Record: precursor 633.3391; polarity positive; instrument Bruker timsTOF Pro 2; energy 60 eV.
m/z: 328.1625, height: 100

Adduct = [2M+Na]+
Neutral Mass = 305.1739
Formula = C16H23N3O3
Precursor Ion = C32H46N6NaO6+
Fragments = 328.1625 C16H23N3NaO3+
Rdbe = 7
